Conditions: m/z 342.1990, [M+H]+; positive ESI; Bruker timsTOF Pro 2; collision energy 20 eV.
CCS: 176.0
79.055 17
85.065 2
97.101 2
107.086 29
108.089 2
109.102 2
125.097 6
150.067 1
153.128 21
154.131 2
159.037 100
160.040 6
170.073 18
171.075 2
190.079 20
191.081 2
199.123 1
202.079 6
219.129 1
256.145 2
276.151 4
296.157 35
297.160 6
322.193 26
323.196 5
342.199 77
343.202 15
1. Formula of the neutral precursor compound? C17H25F2N3O2
2. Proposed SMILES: CCOC1CC(N(C)C(=O)c2cnn(C)c2C(F)F)C12CCCC2
